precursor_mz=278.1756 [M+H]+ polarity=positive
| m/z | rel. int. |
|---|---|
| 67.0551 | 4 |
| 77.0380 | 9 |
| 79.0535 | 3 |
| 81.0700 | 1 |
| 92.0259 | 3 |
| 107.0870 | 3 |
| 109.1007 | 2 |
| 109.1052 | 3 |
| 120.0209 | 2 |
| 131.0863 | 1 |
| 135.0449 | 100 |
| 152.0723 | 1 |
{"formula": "C16H23NO3", "fragments": "135.0449 C8H7O2+, 77.0380 C6H5+, 67.0551 C5H7+", "diagnostic_ions": "135.0449 = methylenedioxybenzyl or methoxybenzoyl; 77.0380 = phenyl", "smiles": "COc1ccccc1C(=O)NCC1(O)CCCCCC1", "instrument": "Bruker timsTOF Pro 2", "collision_energy": "40 eV", "ccs": "166.4"}
